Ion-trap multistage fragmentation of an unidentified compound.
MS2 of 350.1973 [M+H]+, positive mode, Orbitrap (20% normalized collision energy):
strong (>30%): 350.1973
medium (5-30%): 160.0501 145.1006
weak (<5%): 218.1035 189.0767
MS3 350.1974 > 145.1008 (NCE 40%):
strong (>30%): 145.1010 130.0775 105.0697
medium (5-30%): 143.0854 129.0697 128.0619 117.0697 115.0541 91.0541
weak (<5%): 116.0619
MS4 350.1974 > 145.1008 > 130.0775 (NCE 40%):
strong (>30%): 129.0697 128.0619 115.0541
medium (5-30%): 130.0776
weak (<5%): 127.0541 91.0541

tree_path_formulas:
C20H24N5O+ -(C9H11N5O)-> C11H13+ -(CH3)-> C10H10+
1. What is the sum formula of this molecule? C20H23N5O
2. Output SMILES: n1c(C)cc(C)n2nc(CC(=O)N3CCCC3c3ccccc3C)nc12
